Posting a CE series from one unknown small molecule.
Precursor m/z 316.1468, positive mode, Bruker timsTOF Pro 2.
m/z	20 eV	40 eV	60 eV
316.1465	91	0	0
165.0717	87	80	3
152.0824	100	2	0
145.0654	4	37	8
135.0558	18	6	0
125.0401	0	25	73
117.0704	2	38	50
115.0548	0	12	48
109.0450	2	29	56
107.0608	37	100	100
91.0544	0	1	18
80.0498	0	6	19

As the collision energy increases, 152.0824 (C7H10N3O+) gives way to 107.0608 (C6H7N2+) as the dominant ion.
1. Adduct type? [M+H]+
2. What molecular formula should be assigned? C17H18FN3O2
3. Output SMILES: Nc1ccc(CC(=O)NC2CCCOc3c(F)cccc32)nc1
